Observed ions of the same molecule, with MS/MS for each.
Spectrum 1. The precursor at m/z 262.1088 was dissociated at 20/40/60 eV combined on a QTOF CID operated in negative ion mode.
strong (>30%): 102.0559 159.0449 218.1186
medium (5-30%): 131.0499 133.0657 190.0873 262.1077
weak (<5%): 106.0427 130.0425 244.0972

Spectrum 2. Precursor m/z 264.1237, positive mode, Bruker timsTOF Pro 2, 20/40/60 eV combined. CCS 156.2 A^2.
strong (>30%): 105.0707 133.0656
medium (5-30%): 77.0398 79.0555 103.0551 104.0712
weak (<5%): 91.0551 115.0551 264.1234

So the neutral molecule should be 263.1161 from 262.1088 as [M-H]-; 263.1164 from 264.1237 as [M+H]+.
formula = C14H17NO4
fragments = from the [M+H]+ precursor, 133.0656 C9H9O+; 105.0707 C8H9+; 104.0712 C4H10NO2+; 103.0551 C8H7+; 77.0398 C6H5+
smiles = CCN(CC(=O)O)C(=O)C1CCOc2ccccc21
name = 2-[1-(3,4-dihydro-2H-1-benzopyran-4-yl)-N-ethylformamido]acetic acid
